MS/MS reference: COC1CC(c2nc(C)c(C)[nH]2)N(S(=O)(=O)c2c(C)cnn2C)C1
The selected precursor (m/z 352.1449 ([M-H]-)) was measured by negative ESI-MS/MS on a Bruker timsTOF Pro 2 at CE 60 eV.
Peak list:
77.9661:6 95.0613:29 130.0655:2 131.0617:14 133.0778:100 159.0233:5 174.0356:3
Ion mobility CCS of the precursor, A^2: 183.1
